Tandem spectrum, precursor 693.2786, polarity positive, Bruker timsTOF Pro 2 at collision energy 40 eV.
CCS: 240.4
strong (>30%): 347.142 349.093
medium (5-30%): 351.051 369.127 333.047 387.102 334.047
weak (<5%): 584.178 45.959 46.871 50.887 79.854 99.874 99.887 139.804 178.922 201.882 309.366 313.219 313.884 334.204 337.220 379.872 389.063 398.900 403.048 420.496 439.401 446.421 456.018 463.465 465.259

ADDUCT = [2M+H]+
FORMULA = C18H22N2O3S
